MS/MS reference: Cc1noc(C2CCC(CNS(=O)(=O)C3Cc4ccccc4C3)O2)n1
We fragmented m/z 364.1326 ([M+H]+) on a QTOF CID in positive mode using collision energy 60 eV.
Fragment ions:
91.0543[428] "C7H7+"|115.0546[895] "C9H7+"|117.0703[1000] "C9H9+"
CCS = 177.6
